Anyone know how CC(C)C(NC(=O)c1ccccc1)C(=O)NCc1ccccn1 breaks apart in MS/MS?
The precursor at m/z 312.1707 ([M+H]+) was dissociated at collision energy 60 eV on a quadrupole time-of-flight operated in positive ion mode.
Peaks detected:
109.0770 = 7 "C6H9N2+"; 105.0344 = 100 "C7H5O+"; 92.0503 = 52 "C6H6N+"; 77.0391 = 89 "C6H5+"; 65.0389 = 3 "C5H5+"
CCS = 174.8
